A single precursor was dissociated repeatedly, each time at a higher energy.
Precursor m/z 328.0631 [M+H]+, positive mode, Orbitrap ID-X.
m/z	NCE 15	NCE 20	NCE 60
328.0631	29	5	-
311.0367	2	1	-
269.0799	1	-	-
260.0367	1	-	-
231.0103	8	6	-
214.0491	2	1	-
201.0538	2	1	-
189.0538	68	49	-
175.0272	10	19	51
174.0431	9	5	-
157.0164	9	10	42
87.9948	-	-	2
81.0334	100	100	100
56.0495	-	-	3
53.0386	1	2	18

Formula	C12H14ClN5O2S
Smiles	Cc1c(Cl)c(C(=O)NNC(=S)NCc2ccco2)nn1C
